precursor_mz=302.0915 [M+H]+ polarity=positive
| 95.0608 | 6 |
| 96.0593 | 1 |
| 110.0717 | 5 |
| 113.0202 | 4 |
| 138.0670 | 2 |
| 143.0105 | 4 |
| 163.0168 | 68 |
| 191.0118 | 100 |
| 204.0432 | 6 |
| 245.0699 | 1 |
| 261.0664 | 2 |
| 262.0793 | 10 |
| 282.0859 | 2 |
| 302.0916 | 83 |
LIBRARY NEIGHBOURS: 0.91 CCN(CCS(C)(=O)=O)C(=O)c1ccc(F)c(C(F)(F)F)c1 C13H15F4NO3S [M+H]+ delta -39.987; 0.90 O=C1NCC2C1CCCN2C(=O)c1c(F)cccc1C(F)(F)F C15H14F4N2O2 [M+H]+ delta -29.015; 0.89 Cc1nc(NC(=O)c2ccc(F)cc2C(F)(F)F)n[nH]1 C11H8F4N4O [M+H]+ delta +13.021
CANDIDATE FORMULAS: C13H11F4N3O (+1.3 ppm), C11H16FN5S2 (+3.7 ppm), C8H20N3O5PS (-6.3 ppm), C10H12FN5O5 (+6.6 ppm); 44 CHNOPSFCl formulas within 10 ppm
FORMULA: C13H11F4N3O
SMILES: CN(C(=O)c1cc(C(F)(F)F)ccc1F)c1cnn(C)c1
INSTRUMENT: Bruker timsTOF Pro 2
COLLISION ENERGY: stepped 20/40/60 eV
CCS: 168.8
